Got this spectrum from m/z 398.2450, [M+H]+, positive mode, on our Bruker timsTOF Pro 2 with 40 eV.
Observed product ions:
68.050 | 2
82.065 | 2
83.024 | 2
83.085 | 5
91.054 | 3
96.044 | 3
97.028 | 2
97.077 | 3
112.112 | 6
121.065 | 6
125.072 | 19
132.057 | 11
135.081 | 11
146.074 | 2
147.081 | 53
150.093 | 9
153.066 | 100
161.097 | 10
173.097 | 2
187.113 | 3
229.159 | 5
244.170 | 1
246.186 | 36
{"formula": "C23H31N3O3", "smiles": "COc1ccc2c(c1)CN(C(=O)CCCc1nc(C)no1)C(C1CCCCC1)C2", "name": "1-(3-cyclohexyl-7-methoxy-1,2,3,4-tetrahydroisoquinolin-2-yl)-4-(3-methyl-1,2,4-oxadiazol-5-yl)butan-1-one"}
